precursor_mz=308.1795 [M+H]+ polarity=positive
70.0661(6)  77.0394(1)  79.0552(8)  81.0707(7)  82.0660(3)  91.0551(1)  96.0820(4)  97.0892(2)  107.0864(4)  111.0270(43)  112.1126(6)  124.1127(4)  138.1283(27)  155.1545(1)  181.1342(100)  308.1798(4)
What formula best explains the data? C16H25N3OS. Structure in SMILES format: c1cc(CNC(=O)NC2CC3CCCC(C2)N3C)sc1C. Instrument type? Bruker timsTOF Pro 2. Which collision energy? 40 eV. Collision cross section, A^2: 181.4.
